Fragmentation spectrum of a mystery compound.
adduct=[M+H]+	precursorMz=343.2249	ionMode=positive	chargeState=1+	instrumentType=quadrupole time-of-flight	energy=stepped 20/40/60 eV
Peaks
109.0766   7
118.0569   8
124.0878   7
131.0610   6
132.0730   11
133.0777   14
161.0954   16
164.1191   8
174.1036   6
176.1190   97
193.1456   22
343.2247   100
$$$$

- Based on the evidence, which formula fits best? C18H26N6O
- Functional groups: amide, aniline nitrogen, pyrrolidine, pyrazole
- Identify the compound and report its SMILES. Cc1c(CCC(=O)N2CCCC2c2ccc(N(C)C)nn2)cnn1C
